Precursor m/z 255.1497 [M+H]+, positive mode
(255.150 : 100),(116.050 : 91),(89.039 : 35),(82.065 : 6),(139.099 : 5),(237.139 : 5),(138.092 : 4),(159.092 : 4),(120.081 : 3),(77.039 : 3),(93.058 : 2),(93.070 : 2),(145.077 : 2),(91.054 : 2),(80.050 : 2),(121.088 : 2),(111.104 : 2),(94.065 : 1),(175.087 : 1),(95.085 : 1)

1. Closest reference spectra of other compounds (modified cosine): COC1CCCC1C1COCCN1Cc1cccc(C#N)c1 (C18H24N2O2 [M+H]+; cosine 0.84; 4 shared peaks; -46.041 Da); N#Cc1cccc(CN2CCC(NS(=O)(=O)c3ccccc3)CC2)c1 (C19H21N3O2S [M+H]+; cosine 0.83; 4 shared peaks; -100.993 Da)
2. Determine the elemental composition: C16H18N2O
3. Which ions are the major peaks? 116.050 C8H6N+, 89.039 C7H5+, 82.065 C5H8N+
4. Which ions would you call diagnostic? 77.039 = phenyl
5. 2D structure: N#Cc1ccc(CN2CC3C4CCC(O4)C3C2)cc1
6. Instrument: Bruker timsTOF Pro 2
7. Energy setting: stepped 20/40/60 eV
8. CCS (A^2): 163.2
